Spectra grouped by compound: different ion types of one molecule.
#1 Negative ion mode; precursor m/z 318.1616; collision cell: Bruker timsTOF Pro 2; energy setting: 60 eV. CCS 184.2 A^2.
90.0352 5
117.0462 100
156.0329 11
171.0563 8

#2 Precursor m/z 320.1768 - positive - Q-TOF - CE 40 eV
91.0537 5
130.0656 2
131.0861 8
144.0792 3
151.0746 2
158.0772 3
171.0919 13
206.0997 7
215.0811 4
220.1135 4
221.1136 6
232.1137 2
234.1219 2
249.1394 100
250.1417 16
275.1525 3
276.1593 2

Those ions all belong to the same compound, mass 319.1689 from 318.1616 as [M-H]-, 319.1695 from 320.1768 as [M+H]+.
- Give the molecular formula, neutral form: C20H21N3O
- Which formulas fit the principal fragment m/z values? from the [M+H]+ precursor, 275.1525 C19H19N2+; 249.1394 C17H17N2+; 171.0919 C11H11N2+; 131.0861 C10H11+; 91.0537 C7H7+
- Elucidated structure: CC(NC(c1ccccc1)C1CC1)C(=O)Nc1cccc(C#N)c1
